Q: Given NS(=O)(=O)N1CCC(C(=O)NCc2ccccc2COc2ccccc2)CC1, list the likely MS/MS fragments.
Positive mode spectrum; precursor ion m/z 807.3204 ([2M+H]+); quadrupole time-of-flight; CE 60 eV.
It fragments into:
abundant (over 30%): m/z 310.1202 / 293.0952 [C14H17N2O3S+] / 191.0500 / 120.0811 [C8H10N+] / 112.0768 [C6H10NO+]
less abundant (5 to 30%): m/z 105.0699 [C8H9+]
